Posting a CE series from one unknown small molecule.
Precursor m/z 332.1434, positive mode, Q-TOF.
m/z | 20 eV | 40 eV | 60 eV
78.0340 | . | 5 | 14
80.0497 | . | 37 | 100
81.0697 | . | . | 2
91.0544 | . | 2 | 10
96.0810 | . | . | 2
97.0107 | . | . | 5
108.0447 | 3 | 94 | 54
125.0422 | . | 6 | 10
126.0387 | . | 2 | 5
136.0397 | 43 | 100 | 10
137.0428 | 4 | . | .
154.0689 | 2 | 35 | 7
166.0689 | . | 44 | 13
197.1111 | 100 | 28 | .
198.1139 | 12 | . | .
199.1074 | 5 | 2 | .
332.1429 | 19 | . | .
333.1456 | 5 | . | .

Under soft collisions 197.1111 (C10H17N2S+) leads; under hard collisions 80.0497 (C5H6N+) leads.
adduct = [M+H]+
fragments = 197.1111 C10H17N2S+, 166.0689 C9H12NS+, 154.0689 C8H12NS+, 136.0397 C7H6NO2+, 108.0447 C6H6NO+, 80.0497 C5H6N+, 78.0340 C5H4N+
formula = C17H21N3O2S
smiles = Cc1nc2c(s1)CCCC2CN(C)C(=O)Cn1ccccc1=O
